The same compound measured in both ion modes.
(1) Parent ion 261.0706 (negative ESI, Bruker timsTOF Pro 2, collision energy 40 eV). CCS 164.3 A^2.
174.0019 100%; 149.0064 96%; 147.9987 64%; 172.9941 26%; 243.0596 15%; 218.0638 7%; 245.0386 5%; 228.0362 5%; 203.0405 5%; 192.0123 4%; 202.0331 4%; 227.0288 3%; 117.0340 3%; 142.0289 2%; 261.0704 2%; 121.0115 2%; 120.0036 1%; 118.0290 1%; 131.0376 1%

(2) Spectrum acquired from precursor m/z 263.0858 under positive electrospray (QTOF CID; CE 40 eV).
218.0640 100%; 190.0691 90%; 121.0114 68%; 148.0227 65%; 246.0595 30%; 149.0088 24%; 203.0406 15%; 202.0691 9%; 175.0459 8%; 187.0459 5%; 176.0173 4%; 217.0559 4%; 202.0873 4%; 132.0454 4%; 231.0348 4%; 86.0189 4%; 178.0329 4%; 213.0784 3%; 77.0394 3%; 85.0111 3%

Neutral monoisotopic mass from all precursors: 262.0779 from 261.0706 as [M-H]-, 262.0785 from 263.0858 as [M+H]+.
FORMULA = C13H14N2O2S
FRAGMENTS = from the [M+H]+ precursor, 246.0595 C13H12NO2S+; 218.0640 C12H12NOS+; 203.0406 C11H9NOS+; 190.0691 C11H12NS+; 148.0227 C8H6NS+
NAME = 2-hydroxy-5-[2-(propan-2-yl)-1,3-thiazol-4-yl]benzamide
SMILES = CC(C)c1nc(-c2ccc(O)c(C(N)=O)c2)cs1
